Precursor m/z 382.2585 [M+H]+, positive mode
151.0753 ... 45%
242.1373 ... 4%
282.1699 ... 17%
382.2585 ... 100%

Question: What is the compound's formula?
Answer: C21H35NO5
Question: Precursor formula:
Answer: C21H36NO5+
Question: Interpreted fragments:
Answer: 282.1699 C15H24NO4+, 151.0753 C9H11O2+
Question: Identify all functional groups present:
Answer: alcohol; methoxy; tertiary amine; benzene ring; piperidine
Question: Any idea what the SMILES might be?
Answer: COc1ccc(OC)c(COCC(O)CN2C(C)(C)CC(O)CC2(C)C)c1
Question: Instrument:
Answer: Orbitrap ID-X
Question: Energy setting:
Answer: NCE 20%
